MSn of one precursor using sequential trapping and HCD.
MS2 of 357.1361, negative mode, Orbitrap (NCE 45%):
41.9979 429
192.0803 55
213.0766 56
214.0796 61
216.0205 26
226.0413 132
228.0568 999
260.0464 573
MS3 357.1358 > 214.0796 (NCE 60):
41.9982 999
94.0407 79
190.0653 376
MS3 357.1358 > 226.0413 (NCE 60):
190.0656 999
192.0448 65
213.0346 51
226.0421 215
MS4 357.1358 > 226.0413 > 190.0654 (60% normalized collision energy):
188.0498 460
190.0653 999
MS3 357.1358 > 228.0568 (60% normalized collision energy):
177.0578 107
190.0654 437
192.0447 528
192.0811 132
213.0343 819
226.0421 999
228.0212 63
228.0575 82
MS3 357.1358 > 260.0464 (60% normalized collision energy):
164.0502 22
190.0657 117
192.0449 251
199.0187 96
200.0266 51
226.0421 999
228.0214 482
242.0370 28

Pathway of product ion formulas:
C20H22ClN2O2- -(C6H13NO2)-> C14H9ClN- -(ClH)-> C14H8N-
C20H22ClN2O2- -(C6H11NO2)-> C14H11ClN-
The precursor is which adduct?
[M-H]-
Deduce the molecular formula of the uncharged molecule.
C20H23ClN2O2
In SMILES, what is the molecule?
CC(C(=O)NC(CO)C(C)C)c1ccc2c(c1)[nH]c1ccc(Cl)cc12
